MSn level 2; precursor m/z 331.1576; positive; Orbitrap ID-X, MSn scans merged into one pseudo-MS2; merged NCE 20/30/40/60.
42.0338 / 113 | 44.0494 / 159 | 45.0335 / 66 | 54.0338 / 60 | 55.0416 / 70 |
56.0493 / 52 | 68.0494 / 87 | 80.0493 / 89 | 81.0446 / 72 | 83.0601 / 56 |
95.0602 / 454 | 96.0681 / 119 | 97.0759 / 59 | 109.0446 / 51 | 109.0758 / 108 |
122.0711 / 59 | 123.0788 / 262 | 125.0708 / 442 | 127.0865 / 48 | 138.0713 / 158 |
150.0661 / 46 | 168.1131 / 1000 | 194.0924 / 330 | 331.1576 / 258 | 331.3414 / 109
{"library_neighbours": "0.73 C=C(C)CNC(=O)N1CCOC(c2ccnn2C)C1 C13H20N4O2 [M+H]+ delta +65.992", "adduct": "[M+H-H2O]+", "neutral_mass": "348.1598", "formula": "C17H21FN4O3", "fragments": "168.1131 C8H14N3O+; 125.0708 C6H9N2O+; 95.0602 C5H7N2+", "rdbe": "9", "smiles": "Cn1cc(C2CN(C(=O)NCc3ccc(CO)c(F)c3)CCO2)cn1"}
